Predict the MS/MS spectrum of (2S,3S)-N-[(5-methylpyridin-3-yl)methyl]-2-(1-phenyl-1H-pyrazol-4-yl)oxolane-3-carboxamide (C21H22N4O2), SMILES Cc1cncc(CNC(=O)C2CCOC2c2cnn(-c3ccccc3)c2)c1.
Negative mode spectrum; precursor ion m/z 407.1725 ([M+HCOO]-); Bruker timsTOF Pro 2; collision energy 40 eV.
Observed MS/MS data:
**+++, >30%** 183.0926 [C12H11N2-] 213.1041 [C13H13N2O-]
**++, 5-30%** 92.0498 [C6H6N-] 195.0932 [C13H11N2-]
CCS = 196.4
